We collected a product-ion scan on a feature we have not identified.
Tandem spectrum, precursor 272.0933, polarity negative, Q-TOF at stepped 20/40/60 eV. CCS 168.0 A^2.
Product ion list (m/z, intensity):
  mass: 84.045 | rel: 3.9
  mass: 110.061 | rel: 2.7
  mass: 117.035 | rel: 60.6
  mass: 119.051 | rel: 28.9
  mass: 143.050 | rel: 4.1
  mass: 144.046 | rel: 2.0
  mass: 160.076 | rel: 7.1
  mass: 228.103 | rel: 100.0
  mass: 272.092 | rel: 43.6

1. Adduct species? [M-H]-
2. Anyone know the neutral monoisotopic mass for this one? 273.1001
3. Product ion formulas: 228.103 C14H14NO2-, 160.076 C10H10NO-, 143.050 C10H7O-, 119.051 C8H7O-, 117.035 C8H5O-, 84.045 C4H6NO-
4. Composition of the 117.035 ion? C8H5O-
5. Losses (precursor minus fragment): CO2 (carbon dioxide) to 228.103
6. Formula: C15H15NO4
7. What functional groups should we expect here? carboxylic acid; amide; benzene ring; furan
8. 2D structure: c1ccc2cc(C(C)NC(=O)C3CC3C(=O)O)oc2c1
